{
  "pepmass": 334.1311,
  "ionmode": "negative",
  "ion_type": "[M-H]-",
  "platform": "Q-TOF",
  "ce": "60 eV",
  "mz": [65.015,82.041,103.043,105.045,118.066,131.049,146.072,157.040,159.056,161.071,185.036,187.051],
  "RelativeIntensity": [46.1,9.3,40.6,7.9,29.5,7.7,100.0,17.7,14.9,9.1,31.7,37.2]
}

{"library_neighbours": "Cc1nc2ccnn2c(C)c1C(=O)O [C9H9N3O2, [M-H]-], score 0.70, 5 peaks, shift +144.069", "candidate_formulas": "C18H17N5O2 (+0.5 ppm), C15H23F2NO3S (+5.1 ppm), C8H24ClFN7O2P (-5.3 ppm), C11H22FN7S2 (+6.5 ppm), C10H22ClN9S (-7.1 ppm); 48 CHNOPSFCl formulas within 10 ppm", "formula": "C18H17N5O2", "fragments": "187.051 C10H7N2O2-, 157.040 C9H5N2O-, 146.072 C8H8N3-, 118.066 C8H8N-, 103.043 C7H5N-", "smiles": "Cc1nc2ccnn2c(C)c1C(=O)Nc1ccc2c(c1)CCC(=O)N2", "name": "5,7-dimethyl-N-(2-oxo-1,2,3,4-tetrahydroquinolin-6-yl)pyrazolo[1,5-a]pyrimidine-6-carboxamide"}
